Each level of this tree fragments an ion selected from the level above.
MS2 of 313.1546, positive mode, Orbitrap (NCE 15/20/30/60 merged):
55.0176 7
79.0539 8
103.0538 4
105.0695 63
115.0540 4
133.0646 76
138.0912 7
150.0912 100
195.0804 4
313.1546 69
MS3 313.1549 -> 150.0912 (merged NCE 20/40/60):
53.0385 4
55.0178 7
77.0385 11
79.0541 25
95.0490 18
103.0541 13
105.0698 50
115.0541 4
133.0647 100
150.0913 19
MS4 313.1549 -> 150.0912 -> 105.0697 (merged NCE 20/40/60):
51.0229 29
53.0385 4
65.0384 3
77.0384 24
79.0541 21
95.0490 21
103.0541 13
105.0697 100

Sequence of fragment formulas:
C18H21N2O3+ -(C9H9NO2)-> C9H12NO+ -(CH3NO)-> C8H9+
Which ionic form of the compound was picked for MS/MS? [M+H-H2O]+
Anyone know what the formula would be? C18H22N2O4
Compound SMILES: CCOc1ccc(NC(=O)NCC2(O)CCCc3occc32)cc1
